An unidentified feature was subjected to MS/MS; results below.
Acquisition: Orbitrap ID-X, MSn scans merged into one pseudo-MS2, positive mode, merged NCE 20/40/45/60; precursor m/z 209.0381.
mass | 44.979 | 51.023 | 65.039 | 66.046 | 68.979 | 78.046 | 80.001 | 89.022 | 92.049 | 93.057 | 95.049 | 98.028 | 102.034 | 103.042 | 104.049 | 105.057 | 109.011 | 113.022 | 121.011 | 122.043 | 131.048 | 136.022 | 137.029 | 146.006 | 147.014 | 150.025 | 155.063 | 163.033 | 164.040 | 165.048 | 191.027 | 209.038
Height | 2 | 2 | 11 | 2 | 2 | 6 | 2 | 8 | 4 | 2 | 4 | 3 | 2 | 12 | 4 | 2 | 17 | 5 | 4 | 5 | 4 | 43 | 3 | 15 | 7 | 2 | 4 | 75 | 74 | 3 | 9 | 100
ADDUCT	[M+H]+
PRECURSOR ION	C9H9N2O2S+
NEUTRAL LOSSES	H2O (water) to 191.027, CH2O2 (formic acid (or H2O + CO)) to 163.033
FORMULA	C9H8N2O2S
SMILES	Nc1nc2ccc(CC(=O)O)cc2s1
